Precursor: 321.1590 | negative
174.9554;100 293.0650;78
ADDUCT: [M+Cl]-
NEUTRAL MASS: 286.1893
CANDIDATE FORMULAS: C14H26N2O4 (+1.2 ppm), C15H22N6 (-3.5 ppm), C17H25F3 (-4.3 ppm)
FORMULA: C14H26N2O4
INSTRUMENT: Orbitrap ID-X
COLLISION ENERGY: NCE 30%
